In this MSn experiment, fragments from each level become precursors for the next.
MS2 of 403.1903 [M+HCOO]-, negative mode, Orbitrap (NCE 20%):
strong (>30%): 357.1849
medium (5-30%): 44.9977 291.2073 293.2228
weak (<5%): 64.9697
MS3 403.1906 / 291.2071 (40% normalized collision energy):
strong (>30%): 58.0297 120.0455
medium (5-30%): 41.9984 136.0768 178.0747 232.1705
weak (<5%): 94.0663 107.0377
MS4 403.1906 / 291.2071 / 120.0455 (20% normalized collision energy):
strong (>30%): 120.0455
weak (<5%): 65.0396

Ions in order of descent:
C18H31N2O6S-, minus CH4O4S gives C17H27N2O2-, minus C10H21NO gives C7H6NO-
FORMULA	C17H30N2O4S
SMILES	CC(=O)N1CC2(C1)C(C(=O)NC(C)(C)CC(C)(C)C)CCS2(=O)=O
NAME	2-acetyl-5,5-dioxo-N-(2,4,4-trimethylpentan-2-yl)-5lambda6-thia-2-azaspiro[3.4]octane-8-carboxamide
